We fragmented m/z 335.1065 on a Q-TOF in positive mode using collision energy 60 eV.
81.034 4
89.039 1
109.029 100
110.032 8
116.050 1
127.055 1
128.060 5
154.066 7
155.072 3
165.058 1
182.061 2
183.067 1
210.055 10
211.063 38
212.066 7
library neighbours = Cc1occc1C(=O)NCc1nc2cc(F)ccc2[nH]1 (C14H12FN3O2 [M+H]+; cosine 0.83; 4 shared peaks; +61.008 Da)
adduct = [M+H]+
neutral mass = 334.0987
formula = C16H18N2O4S
fragments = 211.063 C13H9NO2+; 210.055 C13H8NO2+; 109.029 C6H5O2+
groups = amide, sulfonamide, benzene ring, furan
name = N-ethyl-1-(3-methylfuran-2-carbonyl)-2,3-dihydro-1H-indole-6-sulfonamide
smiles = C(C)NS(=O)(=O)c1ccc2c(c1)N(C(=O)c1occc1C)CC2
